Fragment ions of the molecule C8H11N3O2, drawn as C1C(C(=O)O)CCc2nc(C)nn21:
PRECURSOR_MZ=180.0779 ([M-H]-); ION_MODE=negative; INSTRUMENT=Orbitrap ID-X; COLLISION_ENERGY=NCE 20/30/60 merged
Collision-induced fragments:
abundant (> 30 %): [95.048,136.087]
less abundant (5–30 %): [94.029,180.077]
